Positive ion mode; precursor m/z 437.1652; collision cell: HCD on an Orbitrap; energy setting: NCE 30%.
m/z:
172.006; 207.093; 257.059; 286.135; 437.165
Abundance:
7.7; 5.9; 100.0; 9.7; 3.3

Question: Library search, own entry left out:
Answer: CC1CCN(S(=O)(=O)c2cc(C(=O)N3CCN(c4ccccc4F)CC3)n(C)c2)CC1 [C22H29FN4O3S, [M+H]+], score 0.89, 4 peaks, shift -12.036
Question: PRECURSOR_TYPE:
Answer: [M+H]+
Question: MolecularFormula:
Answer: C20H25FN4O4S
Question: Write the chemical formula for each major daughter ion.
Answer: 286.135 C16H17FN3O+; 257.059 C10H13N2O4S+; 172.006 C6H6NO3S+
Question: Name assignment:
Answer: 4-({5-[4-(4-FLUOROPHENYL)PIPERAZINE-1-CARBONYL]-1-METHYL-1H-PYRROL-3-YL}SULFONYL)MORPHOLINE
Question: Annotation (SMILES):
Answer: Cn1cc(S(=O)(=O)N2CCOCC2)cc1C(=O)N1CCN(c2ccc(F)cc2)CC1
